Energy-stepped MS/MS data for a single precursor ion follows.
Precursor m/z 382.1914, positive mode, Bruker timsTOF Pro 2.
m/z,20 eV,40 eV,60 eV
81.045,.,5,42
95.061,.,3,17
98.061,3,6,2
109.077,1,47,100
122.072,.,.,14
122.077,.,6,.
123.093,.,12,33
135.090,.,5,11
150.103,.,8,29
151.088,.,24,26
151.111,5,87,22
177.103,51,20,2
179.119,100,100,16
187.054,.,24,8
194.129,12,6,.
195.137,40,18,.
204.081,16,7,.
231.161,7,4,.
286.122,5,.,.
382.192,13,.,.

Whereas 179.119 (C10H15N2O+) is the most intense fragment under gentle conditions, 109.077 (C6H9N2+) prevails under harsh ones.
adduct	[M+H]+
formula	C17H27N5O3S
smiles	CCn1cc(C2OCCCC2NS(=O)(=O)c2cn(CC(C)C)cn2)cn1
